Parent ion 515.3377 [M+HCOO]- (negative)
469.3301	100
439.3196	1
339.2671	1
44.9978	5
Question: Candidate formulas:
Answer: C18H47ClN10S (+0.1 ppm), C30H46O4 (-0.2 ppm), C31H47FS (+2.7 ppm); 24 CHNOPSFCl formulas within 5 ppm
Question: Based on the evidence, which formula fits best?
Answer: C30H46O4
Question: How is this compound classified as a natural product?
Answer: Terpenoids / Triterpenoids
Question: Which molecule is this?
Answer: Lup-20(29)-en-28-oic acid, 6-hydroxy-3-oxo-, (5xi,9xi,18xi)-
Question: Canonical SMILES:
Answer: C=C(C)C1CCC2(C(=O)O)CCC3(C)C(CCC4C5(C)CCC(=O)C(C)(C)C5C(O)CC43C)C12
Question: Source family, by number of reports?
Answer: Adoxaceae
Question: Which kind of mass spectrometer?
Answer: Orbitrap ID-X, MSn scans merged into one pseudo-MS2
Question: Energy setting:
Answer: NCE 15/20/40/60 merged
